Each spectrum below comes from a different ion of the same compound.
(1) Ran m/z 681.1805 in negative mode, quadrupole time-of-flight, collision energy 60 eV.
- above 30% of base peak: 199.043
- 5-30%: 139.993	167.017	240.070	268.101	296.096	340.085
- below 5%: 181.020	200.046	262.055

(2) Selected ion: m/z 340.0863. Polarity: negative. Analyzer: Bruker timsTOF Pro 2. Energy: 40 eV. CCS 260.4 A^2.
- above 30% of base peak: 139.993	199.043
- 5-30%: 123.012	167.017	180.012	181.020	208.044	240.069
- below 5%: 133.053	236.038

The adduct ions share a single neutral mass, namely 341.0939 from 681.1805 as [2M-H]-; 341.0936 from 340.0863 as [M-H]-.
1. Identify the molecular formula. C15H19NO6S
2. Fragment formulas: from the [2M-H]- precursor, 340.085 C15H18NO6S-; 268.101 C13H18NO3S-; 240.070 C11H14NO3S-; 199.043 C9H11O3S-; 167.017 C8H7O2S-
3. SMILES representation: COCCS(=O)(=O)c1ccc(C(=O)N2CCCC2C(=O)O)cc1
